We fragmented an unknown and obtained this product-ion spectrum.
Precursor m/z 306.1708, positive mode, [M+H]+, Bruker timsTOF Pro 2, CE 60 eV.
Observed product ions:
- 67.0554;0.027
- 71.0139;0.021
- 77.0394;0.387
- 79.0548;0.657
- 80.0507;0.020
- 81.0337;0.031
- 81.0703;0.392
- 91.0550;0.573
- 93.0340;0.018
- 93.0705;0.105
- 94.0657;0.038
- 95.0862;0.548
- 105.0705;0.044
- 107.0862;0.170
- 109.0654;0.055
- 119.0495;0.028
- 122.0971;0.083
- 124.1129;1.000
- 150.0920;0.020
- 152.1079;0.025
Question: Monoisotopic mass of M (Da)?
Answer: 305.1627
Question: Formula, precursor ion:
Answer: C17H24NO4+
Question: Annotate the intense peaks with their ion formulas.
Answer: 124.1129 C8H14N+; 107.0862 C8H11+; 95.0862 C7H11+; 93.0705 C7H9+; 91.0550 C7H7+; 81.0703 C6H9+; 79.0548 C6H7+; 77.0394 C6H5+
Question: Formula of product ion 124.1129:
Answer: C8H14N+
Question: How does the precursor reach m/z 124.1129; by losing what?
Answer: C9H10O4
Question: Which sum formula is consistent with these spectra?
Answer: C17H23NO4
Question: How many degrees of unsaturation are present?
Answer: 7
Question: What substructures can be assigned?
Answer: carboxylic acid; amide; pyrrolidine
Question: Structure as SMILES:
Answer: O=C(C1CC2OC1C1CC21)N1CC2CCCCC2(C(=O)O)C1
